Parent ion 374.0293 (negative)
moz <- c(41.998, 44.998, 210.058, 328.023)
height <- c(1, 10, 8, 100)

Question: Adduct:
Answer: [M+HCOO]-
Question: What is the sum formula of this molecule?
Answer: C14H16ClNO2S2
Question: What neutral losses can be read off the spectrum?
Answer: CH2O2 (formic acid from the adduct) to 328.023
Question: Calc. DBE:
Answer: 7
Question: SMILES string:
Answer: O=C(NCCC(CCO)c1cccs1)c1ccc(Cl)s1
Question: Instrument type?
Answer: Orbitrap ID-X
Question: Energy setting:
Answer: NCE 15%
